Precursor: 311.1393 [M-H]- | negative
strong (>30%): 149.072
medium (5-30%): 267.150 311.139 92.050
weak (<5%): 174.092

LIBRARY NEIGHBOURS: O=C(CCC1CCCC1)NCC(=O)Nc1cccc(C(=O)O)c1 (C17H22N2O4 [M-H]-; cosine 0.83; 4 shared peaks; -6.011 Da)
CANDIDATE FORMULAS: C13H20F4N2O2 (+1.6 ppm), C18H20N2O3 (-2.6 ppm), C11H26ClN4O2P (-5.2 ppm), C19H18F2N2 (+8.9 ppm); 35 CHNOPSFCl formulas within 10 ppm
FORMULA: C18H20N2O3
NEUTRAL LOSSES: CO2 (carbon dioxide) to 267.150
SMILES: Cc1ccc(C)c(CN(C)C(=O)c2ccc(C(=O)O)c(C)n2)c1
NAME: 6-{[(2,5-dimethylphenyl)methyl](methyl)carbamoyl}-2-methylpyridine-3-carboxylic acid
INSTRUMENT: Bruker timsTOF Pro 2
COLLISION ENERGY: 20/40/60 eV combined
CCS: 197.9
